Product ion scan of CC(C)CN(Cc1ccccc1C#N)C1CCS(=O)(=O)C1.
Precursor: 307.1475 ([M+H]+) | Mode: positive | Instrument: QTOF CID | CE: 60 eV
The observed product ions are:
Intense (> 30 %)	89.039 / 116.050
Faint (≤ 5 %)	119.016 / 133.076
Ion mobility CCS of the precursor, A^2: 167.9
